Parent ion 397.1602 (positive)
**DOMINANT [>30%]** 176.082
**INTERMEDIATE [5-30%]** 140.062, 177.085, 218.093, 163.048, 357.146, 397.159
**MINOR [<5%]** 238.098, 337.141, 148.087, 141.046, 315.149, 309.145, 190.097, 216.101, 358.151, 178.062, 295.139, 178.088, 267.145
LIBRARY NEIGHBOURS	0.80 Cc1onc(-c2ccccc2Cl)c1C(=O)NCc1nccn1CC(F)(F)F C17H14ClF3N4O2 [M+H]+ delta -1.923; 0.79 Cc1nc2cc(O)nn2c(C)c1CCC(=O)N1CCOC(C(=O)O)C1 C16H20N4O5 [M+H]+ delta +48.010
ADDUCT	[M+H]+
CANDIDATE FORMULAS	C17H19F3N6O2 (+1.9 ppm), C17H25N4O5P (-8.4 ppm), C15H27ClFN4O3P (+9.1 ppm); 132 CHNOPSFCl formulas within 10 ppm
FORMULA	C17H19F3N6O2
RDBE	10
SMILES	Cc1nc2cc(O)nn2c(C)c1CCC(=O)NCc1c(C(F)(F)F)cnn1C
INSTRUMENT	Bruker timsTOF Pro 2
COLLISION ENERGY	40 eV
CCS	174.6
